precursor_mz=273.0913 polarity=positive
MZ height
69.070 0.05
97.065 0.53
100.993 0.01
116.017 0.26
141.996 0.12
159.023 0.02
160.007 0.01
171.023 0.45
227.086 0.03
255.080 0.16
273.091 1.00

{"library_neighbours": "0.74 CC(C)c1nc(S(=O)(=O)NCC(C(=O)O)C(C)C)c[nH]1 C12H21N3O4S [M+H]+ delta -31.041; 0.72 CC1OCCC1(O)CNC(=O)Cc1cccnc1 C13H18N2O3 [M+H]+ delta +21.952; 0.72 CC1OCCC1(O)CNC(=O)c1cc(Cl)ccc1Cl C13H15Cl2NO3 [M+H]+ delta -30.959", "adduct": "[M+H]+", "formula": "C11H16N2O4S", "fragments": "171.023 C6H7N2O2S+; 116.017 C4H6NOS+; 97.065 C6H9O+", "smiles": "C(CC)C(CNC(=O)c1cc(OC)ns1)C(=O)O", "instrument": "Bruker timsTOF Pro 2", "collision_energy": "20 eV"}
